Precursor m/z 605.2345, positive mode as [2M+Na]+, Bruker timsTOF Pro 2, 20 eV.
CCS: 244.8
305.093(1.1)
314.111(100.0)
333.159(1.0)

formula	C14H17N3O4
